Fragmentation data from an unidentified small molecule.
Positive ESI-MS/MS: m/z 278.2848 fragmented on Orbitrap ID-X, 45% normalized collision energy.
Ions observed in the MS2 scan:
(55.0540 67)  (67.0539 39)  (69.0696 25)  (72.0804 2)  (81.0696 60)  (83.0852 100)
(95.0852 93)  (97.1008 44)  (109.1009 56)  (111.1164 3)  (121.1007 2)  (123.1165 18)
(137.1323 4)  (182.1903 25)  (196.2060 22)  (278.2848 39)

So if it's [M+H]+, the molecule itself is 278.2848 - 1.0073 = 277.2775 Da.
Only C19H35N is consistent with the accurate mass at 5 ppm (+2.1 ppm, RDBE 3).
What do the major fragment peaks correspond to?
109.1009 C8H13+, loss of C11H23N
95.0852 C7H11+, loss of C12H25N
83.0852 C6H11+, loss of C13H25N
81.0696 C6H9+, loss of C13H27N
55.0540 C4H7+, loss of C15H29N
What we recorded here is Perhexiline, with formula C19H35N and SMILES C1CCC(C(CC2CCCCN2)C2CCCCC2)CC1.
